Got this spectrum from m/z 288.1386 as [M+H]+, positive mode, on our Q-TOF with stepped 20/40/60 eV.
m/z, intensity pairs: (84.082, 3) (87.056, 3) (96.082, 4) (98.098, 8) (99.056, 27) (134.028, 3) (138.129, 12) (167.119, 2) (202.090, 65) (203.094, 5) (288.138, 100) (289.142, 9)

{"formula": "C12H21N3O3S", "smiles": "O=C1NCCN1CC1CCN(S(=O)(=O)C2CC2)CC1", "name": "1-{[1-(cyclopropanesulfonyl)piperidin-4-yl]methyl}imidazolidin-2-one"}
